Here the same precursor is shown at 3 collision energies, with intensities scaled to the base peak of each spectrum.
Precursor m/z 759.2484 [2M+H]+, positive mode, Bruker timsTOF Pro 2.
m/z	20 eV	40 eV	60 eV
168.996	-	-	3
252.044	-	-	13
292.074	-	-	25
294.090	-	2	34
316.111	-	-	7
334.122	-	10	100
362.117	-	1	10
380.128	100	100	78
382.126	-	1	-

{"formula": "C17H21N3O5S", "smiles": "CC(C)S(=O)(=O)c1ccc(C(=O)Nc2ccn(C(C)(C)C(=O)O)n2)cc1"}
